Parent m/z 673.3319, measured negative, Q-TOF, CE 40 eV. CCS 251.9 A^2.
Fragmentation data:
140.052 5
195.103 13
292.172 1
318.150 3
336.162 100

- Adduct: [2M-H]-
- Top-ranked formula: C18H24FNO4
- Peak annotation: 336.162 C18H23FNO4-; 195.103 C11H15O3-; 140.052 C7H7FNO-
- Enter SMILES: COc1cc(F)cc(NC(=O)C(C)(CC(=O)O)C2CCCCC2)c1
